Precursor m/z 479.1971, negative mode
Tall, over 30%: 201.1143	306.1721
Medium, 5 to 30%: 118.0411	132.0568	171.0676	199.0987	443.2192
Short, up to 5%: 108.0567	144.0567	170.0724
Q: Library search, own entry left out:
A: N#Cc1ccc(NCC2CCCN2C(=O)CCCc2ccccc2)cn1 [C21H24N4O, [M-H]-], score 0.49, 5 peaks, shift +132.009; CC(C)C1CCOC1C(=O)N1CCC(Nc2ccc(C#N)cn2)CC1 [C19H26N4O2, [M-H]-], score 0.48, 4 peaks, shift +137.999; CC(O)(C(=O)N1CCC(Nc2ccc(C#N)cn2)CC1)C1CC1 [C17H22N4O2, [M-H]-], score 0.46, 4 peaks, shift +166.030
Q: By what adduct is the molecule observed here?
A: [M+Cl]-
Q: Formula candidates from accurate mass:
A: C20H39F2O4PS (+0.5 ppm), C25H28N6O2 (+0.7 ppm), C20H29ClN10 (+2.7 ppm), C20H38ClFO7 (-3.0 ppm), C21H33F5O4 (-5.0 ppm); 66 CHNOPSFCl formulas within 5 ppm
Q: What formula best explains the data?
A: C25H28N6O2
Q: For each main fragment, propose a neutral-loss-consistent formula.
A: 306.1721 C18H20N5-, 201.1143 C11H13N4-, 199.0987 C11H11N4-
Q: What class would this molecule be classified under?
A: Organoheterocyclic compounds > Piperidines
Q: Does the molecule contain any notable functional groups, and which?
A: amide; benzene ring; pyridine; piperidine
Q: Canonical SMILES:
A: Cc1noc(C)c1CC(=O)N1CCCC2(C1)Nc1cccnc1N=C2NCc1ccccc1
Q: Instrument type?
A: Orbitrap ID-X, MSn scans merged into one pseudo-MS2
Q: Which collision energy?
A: NCE 15/20/40/60 merged
